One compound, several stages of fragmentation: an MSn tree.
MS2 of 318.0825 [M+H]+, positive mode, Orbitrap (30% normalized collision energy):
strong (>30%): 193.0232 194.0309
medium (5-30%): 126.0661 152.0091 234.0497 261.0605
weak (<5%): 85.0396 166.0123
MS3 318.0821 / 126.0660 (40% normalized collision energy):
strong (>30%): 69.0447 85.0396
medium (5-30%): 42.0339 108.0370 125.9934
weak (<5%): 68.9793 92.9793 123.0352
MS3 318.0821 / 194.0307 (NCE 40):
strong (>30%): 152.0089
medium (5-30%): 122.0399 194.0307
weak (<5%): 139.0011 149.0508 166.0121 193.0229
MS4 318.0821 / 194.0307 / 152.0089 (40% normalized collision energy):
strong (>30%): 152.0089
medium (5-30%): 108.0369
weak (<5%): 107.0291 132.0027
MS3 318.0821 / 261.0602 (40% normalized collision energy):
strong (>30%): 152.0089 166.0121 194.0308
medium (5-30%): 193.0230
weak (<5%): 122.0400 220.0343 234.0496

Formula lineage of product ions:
C14H13FN5OS+, minus C9H5FN2S gives C5H8N3O+
C14H13FN5OS+, minus C5H6N3O gives C9H7FN2S+, minus CH2N2 gives C8H5FS+
formula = C14H12FN5OS
name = N-[4-(4-Fluoro-phenyl)-3H-thiazol-2-ylidene]-N'-[1-(4-methyl-furazan-3-yl)-ethylidene]-hydrazine
smiles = CC(=NNc1nc(-c2ccc(F)cc2)cs1)c1nonc1C
